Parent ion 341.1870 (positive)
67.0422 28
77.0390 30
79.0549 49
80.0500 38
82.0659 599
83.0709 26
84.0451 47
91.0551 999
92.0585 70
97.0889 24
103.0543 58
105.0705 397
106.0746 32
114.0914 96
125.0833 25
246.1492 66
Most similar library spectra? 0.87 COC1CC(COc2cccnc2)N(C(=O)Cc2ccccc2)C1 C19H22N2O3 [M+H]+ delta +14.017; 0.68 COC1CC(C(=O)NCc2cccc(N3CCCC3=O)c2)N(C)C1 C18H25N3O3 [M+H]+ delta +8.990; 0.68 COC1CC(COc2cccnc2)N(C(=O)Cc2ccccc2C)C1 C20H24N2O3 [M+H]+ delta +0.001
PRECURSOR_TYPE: [M+H]+
State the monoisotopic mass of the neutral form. 340.1787
Deduce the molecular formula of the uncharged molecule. C20H24N2O3
Determine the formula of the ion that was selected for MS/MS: C20H25N2O3+
Which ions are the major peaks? 246.1492 C15H20NO2+, 114.0914 C6H12NO+, 105.0705 C8H9+, 91.0551 C7H7+, 82.0659 C5H8N+
Identify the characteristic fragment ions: 91.0551 = benzyl/tropylium; 77.0390 = phenyl
Detected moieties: amide, methoxy, benzene ring, pyridine, pyrrolidine
Common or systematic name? 1-[(2S,4R)-4-methoxy-2-[(pyridin-3-yloxy)methyl]pyrrolidin-1-yl]-3-phenylpropan-1-one
SMILES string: COC1CC(COc2cccnc2)N(C(=O)CCc2ccccc2)C1
Which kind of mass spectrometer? Bruker timsTOF Pro 2
CE: 60 eV
